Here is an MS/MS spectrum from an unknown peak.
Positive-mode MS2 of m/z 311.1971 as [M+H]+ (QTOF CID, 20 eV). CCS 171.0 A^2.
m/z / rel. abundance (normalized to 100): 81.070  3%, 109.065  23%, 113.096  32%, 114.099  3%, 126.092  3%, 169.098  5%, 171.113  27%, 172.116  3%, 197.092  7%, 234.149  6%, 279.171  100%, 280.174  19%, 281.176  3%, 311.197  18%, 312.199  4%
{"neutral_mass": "310.1893", "precursor_ion": "C16H27N2O4+", "fragments": "279.171 C15H23N2O3+, 234.149 C14H20NO2+, 197.092 C9H13N2O3+, 171.113 C8H15N2O2+, 169.098 C8H13N2O2+, 113.096 C7H13O+, 109.065 C7H9O+, 81.070 C6H9+", "neutral_losses": "CH4O (methanol) to 279.171", "formula": "C16H26N2O4", "rdbe": "5", "groups": "amide; methoxy; pyrrolidine", "smiles": "COC1(C(=O)N2CC3COCCC3(C(N)=O)C2)CCCCC1", "name": "(3aR,7aR)-2-(1-methoxycyclohexanecarbonyl)-octahydropyrano[3,4-c]pyrrole-7a-carboxamide"}
